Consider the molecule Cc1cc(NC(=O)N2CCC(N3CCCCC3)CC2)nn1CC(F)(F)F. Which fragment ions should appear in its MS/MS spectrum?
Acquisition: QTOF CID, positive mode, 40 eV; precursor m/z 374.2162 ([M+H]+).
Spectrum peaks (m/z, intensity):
206.054 = 100 | 186.048 = 5 | 169.171 = 26 | 167.118 = 3 | 136.051 = 4 | 124.113 = 2 | 86.097 = 7 | 84.081 = 18
